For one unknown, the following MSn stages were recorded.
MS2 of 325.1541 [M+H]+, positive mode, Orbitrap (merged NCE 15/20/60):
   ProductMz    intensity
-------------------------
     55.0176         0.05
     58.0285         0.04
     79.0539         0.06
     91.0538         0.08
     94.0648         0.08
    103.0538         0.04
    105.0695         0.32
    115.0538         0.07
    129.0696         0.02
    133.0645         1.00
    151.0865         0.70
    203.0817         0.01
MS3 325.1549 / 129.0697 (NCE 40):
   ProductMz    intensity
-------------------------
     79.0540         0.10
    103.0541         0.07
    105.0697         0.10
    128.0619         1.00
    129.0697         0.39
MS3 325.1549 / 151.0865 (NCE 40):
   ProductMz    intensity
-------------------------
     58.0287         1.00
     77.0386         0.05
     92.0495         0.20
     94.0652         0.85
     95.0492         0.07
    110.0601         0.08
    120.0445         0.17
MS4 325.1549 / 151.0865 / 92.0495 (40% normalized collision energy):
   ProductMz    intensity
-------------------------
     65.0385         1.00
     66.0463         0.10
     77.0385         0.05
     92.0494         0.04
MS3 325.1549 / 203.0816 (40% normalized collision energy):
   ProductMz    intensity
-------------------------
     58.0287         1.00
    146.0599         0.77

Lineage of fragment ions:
C19H21N2O3+, minus C9H12N2O3 gives C10H9+
C19H21N2O3+, minus C11H10O2 gives C8H11N2O+, minus C2H5NO gives C6H6N+
C19H21N2O3+, minus C8H10O gives C11H11N2O2+
Q: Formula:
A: C19H20N2O3
Q: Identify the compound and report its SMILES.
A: CNC(=O)c1cccc(NC(=O)CC2OCCc3ccccc32)c1
